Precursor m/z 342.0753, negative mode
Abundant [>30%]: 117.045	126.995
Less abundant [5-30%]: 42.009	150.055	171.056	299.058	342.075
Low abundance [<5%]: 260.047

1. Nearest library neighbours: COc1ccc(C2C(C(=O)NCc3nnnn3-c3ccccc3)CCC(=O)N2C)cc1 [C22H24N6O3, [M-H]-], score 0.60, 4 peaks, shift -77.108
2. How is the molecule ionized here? [M-H]-
3. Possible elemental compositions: C15H22NO2PS2 (-1.1 ppm), C16H14ClN5O2 (-3.0 ppm), C13H17N3O6S (-3.6 ppm); 47 CHNOPSFCl formulas within 5 ppm
4. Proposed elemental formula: C16H14ClN5O2
5. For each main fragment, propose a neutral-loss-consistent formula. 126.995 C6H4ClO-
6. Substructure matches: amide; benzene ring; aryl chloride
7. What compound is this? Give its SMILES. O=C(COc1ccc(Cl)cc1)NCc1nnnn1-c1ccccc1
8. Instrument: Orbitrap ID-X
9. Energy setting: NCE 20
